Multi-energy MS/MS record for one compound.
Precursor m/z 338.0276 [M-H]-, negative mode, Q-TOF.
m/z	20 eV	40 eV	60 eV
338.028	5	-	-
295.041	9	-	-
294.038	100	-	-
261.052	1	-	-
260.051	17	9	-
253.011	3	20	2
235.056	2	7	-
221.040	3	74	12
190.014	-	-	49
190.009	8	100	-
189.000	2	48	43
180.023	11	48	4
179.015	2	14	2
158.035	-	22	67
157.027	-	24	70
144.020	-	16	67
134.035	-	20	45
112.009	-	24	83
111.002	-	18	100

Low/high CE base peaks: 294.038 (C12H12N3O2S2-) / 111.002 (C4H3N2S-).
{"fragments": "294.038 C12H12N3O2S2-, 111.002 C4H3N2S-", "formula": "C13H13N3O4S2", "smiles": "O=C(O)c1csc(CNC(=O)c2csc(C3CCCO3)n2)n1"}
